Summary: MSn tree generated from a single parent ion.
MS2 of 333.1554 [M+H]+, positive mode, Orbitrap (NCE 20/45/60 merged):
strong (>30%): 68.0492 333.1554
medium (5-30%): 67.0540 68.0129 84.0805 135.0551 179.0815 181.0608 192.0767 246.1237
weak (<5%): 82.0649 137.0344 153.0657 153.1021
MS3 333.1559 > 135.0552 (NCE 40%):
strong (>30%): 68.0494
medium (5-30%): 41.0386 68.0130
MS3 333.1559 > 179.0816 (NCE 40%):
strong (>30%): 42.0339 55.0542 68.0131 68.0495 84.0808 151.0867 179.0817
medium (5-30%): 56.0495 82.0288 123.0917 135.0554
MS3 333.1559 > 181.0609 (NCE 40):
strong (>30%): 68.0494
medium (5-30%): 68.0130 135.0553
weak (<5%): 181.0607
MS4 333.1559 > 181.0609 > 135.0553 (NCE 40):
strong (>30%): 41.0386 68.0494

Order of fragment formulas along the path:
C16H21N4O4+ -(C9H14N2O3)-> C7H7N2O+
C16H21N4O4+ -(C7H10N2O2)-> C9H11N2O2+
C16H21N4O4+ -(C8H12N2O)-> C8H9N2O3+ -(CH2O2)-> C7H7N2O+
FORMULA	C16H20N4O4
SMILES	O=C(c1cc(=O)[nH]c(C2CC2)n1)N1CCC(N2CCOC2=O)CC1
